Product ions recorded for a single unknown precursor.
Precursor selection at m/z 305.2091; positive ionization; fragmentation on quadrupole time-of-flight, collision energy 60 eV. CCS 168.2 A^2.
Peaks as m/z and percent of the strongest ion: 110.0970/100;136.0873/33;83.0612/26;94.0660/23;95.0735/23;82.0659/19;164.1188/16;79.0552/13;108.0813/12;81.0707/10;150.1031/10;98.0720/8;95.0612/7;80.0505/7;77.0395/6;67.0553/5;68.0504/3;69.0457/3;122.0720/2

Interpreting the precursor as [M+H]+ gives M = 305.2091 - 1.0073, i.e. 304.2018 Da.
10 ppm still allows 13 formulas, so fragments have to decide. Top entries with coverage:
C12H25FN6O2 -1.6 ppm, 82%
C15H24N6O +2.2 ppm, 100%
C13H29N4O2P -3.3 ppm, 79%
Going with C15H24N6O here - most fragments fit it, +2.2 ppm off, RDBE 7.
Main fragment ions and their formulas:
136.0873 C7H10N3+, loss of C8H15N3O
110.0970 C7H12N+, loss of C8H13N5O
95.0735 C6H9N+, loss of C9H16N5O
94.0660 C6H8N+, loss of C9H17N5O
83.0612 C4H7N2+, loss of C11H18N4O
Candidate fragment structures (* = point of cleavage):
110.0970 *CC1CCCN(C*)C1
Answer: C15H24N6O, CCc1noc(CN2CCCC(Cn3nc(C)nc3C)C2)n1
